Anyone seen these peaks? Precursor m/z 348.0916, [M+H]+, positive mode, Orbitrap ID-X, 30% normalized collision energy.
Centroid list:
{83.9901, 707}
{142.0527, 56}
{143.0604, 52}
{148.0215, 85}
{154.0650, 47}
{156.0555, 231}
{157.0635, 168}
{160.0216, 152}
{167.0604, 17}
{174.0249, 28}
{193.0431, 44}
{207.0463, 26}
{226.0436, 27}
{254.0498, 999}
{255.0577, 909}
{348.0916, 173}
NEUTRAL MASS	347.0841
PRECURSOR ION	C18H14N5OS+
FRAGMENTS	254.0498 C12H8N5S+
FORMULA	C18H13N5OS
RDBE	15
SMILES	c1ccc(OCc2nnc3sc(-c4cc5ccccc5[nH]4)nn23)cc1
